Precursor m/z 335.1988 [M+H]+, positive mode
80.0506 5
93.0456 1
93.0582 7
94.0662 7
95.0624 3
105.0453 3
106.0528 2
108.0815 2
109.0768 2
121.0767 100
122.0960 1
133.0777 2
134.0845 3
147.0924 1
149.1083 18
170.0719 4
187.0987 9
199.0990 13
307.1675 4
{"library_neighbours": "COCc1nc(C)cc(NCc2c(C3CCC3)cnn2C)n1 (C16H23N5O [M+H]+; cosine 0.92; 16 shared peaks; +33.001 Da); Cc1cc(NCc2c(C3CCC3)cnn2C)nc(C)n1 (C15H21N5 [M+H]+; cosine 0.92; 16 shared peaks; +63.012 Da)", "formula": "C19H22N6", "fragments": "199.0990 C11H11N4+; 187.0987 C10H11N4+; 149.1083 C9H13N2+; 121.0767 C7H9N2+; 93.0582 C6H7N+", "smiles": "Cc1cc(NCc2c(C3CCC3)cnn2C)nc(-c2ccccn2)n1", "instrument": "Bruker timsTOF Pro 2", "collision_energy": "40 eV", "ccs": "187.0"}
